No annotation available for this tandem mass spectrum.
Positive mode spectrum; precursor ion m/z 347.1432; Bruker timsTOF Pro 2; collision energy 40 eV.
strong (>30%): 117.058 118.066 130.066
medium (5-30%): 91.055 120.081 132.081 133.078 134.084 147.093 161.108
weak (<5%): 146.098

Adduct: [M+H]+
Formula: C18H22N2O3S
Groups: tertiary amine, aniline nitrogen, sulfonamide, benzene ring
Smiles: N1(C)CCN(S(=O)(=O)c2ccc(OCC)cc2)c2ccccc2C1
